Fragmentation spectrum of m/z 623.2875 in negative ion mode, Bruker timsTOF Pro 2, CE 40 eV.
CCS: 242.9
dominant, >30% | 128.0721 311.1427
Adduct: [2M-H]-
Formula: C18H20N2O3
Fragments: 128.0721 C6H10NO2-
Smiles: O=C(O)C1CCCN(C(=O)NCc2ccc3ccccc3c2)C1
